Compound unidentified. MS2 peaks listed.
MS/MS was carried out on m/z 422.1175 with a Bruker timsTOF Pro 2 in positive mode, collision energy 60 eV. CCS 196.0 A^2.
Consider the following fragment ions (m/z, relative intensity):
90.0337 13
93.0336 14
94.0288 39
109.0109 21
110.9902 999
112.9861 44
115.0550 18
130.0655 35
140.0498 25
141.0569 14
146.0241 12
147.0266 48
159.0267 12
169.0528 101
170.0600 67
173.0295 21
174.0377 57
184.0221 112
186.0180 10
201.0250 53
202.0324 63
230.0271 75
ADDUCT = [M+H]+
FORMULA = C22H19N3O4S
SMILES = c1cccc2c1N(C(=O)c1cccc(NC(=O)c3cccs3)c1)CC(C(=O)NC)O2
NAME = N-methyl-4-[3-(thiophene-2-amido)benzoyl]-3,4-dihydro-2H-1,4-benzoxazine-2-carboxamide
